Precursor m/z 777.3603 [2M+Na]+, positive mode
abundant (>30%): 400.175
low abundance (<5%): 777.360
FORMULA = C21H23N5O2
FRAGMENTS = 400.175 C21H23N5NaO2+
RDBE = 13
INSTRUMENT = Bruker timsTOF Pro 2
COLLISION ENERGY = 20/40/60 eV combined
CCS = 269.1
